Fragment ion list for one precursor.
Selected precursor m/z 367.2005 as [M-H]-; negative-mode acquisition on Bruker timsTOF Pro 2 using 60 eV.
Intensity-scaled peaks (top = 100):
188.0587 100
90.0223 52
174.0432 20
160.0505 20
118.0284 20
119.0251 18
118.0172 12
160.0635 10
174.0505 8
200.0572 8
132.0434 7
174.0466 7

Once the [M-H]- adduct is accounted for, M = 367.2005 + 1.0073 = 368.2078 Da.
There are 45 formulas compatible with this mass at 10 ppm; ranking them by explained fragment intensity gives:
C18H24N8O +1.3 ppm, 100%
C17H28N4O5 +4.9 ppm, 98%
C15H25FN8O2 -1.8 ppm, 97%
C22H28N2O3 -6.0 ppm, 97%
Candidates C18H24N8O and C17H28N4O5 explain the spectrum equally; C18H24N8O is correct (+1.3 ppm, RDBE 11).
The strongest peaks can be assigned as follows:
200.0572 C9H6N5O-, loss of C9H17N3
188.0587 C8H6N5O-, loss of C10H17N3
174.0432 C7H4N5O-, loss of C11H19N3
160.0635 C7H6N5-, loss of C11H17N3O
90.0223 C5H2N2-, loss of C13H21N6O
Which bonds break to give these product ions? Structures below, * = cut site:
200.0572 *C(*)CN(C)C(=O)c1cnc2[nH]nnc2c1
188.0587 *CN(C)C(=O)c1cnc2[nH]nnc2c1
174.0432 *N(C)C(=O)c1cnc2[nH]nnc2c1
Solution: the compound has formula C18H24N8O and SMILES CN(CC1CCCN(C)C1c1cnn(C)c1)C(=O)c1cnc2[nH]nnc2c1.
